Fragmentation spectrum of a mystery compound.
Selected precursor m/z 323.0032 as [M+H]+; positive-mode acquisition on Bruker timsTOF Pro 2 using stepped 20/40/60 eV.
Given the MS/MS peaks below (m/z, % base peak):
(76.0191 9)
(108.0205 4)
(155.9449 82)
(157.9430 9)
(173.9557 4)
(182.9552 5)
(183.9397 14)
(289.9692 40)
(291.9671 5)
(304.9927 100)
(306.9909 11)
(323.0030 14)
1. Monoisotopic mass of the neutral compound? 321.9953
2. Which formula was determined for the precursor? C13H12BrN2O3+
3. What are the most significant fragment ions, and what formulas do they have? 304.9927 C13H10BrN2O2+, 289.9692 C12H7BrN2O2+, 183.9397 C6H3BrNO+, 155.9449 C5H3BrN+, 76.0191 C5H2N+
4. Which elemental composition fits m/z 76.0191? C5H2N+
5. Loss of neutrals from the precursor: H2O (water) to 304.9927
6. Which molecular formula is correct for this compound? C13H11BrN2O3
7. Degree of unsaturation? 9
8. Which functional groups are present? amide, phenol, methoxy, benzene ring, pyridine, aryl bromide
9. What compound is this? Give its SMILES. COc1cccc(NC(=O)c2ccc(Br)cn2)c1O
10. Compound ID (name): 5-bromo-N-(2-hydroxy-3-methoxyphenyl)pyridine-2-carboxamide
